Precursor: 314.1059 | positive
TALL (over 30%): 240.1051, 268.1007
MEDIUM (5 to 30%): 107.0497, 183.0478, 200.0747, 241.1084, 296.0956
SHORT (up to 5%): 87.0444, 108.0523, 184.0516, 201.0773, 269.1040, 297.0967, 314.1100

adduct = [M+H]+
formula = C14H19NO5S
fragments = 268.1007 C13H18NO3S+; 240.1051 C12H18NO2S+; 183.0478 C9H11O2S+
neutral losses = CH2O2 (formic acid (or H2O + CO)) to 268.1007
smiles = CCS(=O)(=O)c1ccc(CNC(=O)C(C)(C)C(=O)O)cc1
instrument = Bruker timsTOF Pro 2
collision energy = 20 eV
ccs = 181.4
